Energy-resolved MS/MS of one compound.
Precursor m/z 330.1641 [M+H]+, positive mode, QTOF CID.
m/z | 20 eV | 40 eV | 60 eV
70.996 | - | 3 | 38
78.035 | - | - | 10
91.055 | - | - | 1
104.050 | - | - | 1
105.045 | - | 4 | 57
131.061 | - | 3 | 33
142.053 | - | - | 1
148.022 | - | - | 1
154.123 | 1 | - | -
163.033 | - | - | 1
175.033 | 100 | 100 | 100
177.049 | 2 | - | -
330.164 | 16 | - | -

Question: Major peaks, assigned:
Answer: 175.033 C9H7N2S+
Question: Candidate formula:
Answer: C18H23N3OS
Question: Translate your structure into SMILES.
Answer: CCOC1CC2(CCN(Cc3cnc(-c4ccccn4)s3)C2)C1
